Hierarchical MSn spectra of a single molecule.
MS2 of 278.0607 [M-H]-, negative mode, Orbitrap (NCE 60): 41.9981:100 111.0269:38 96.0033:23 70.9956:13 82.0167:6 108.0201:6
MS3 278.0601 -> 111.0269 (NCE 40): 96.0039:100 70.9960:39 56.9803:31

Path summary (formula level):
C12H12N3O3S- -(C6H5N3O3)-> C6H7S-
{"formula": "C12H13N3O3S", "smiles": "Cc1cc(C(=O)Nc2cnn(CC(=O)O)c2)sc1C"}
